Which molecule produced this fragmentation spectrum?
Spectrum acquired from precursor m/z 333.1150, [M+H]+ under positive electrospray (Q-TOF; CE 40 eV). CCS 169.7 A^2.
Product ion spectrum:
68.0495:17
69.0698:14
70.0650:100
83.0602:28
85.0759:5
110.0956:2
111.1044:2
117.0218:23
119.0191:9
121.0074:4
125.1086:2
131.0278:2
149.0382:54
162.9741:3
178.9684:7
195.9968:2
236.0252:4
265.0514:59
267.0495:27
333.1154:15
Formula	C13H21ClN4O2S
Smiles	Cn1ncc(Cl)c1S(=O)(=O)NC1CCN(C2CCCC2)C1
